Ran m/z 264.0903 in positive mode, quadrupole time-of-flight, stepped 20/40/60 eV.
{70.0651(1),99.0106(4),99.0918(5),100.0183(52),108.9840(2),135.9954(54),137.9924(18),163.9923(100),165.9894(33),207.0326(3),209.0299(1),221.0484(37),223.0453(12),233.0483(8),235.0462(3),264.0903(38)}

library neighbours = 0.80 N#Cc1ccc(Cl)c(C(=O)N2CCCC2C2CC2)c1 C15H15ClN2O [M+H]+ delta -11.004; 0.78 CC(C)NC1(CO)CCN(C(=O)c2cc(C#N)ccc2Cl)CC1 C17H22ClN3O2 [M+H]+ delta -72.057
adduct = [M+H]+
candidate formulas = C13H14ClN3O (+1.8 ppm), C6H11ClFN9 (+7.7 ppm), C8H14FN5O2S (-8.4 ppm); 22 CHNOPSFCl formulas within 10 ppm
formula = C13H14ClN3O
fragments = 233.0483 C12H10ClN2O+, 221.0484 C11H10ClN2O+, 135.9954 C7H3ClN+, 100.0183 C7H2N+, 99.0918 C5H11N2+
smiles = CN1CCN(C(=O)c2ccc(Cl)c(C#N)c2)CC1
name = 2-chloro-5-(4-methylpiperazine-1-carbonyl)benzonitrile
